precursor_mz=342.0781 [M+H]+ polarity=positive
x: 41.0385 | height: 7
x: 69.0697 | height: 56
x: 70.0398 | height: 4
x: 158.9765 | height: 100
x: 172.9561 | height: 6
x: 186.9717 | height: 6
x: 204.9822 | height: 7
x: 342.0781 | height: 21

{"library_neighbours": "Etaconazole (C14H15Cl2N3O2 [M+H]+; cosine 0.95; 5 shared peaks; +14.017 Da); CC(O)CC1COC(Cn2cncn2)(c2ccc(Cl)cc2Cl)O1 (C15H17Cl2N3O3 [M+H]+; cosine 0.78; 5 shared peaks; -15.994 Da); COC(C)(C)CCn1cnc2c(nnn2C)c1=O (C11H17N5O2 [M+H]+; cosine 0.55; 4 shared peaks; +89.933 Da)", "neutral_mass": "341.0698", "candidate_formulas": "C11H17F6NS2 (+0.5 ppm), C15H13F2NO6 (-0.8 ppm), C22H7N5 (+2.0 ppm), C13H13ClF5N3 (-2.9 ppm), C15H17Cl2N3O2 (+3.1 ppm); 46 CHNOPSFCl formulas within 5 ppm", "formula": "C15H17Cl2N3O2", "rdbe": "8", "class": "Halobenzenes", "smiles": "CCCC1COC(Cn2cncn2)(c2ccc(Cl)cc2Cl)O1", "name": "Propiconazole", "instrument": "Orbitrap ID-X", "collision_energy": "merged NCE 20/30/60"}
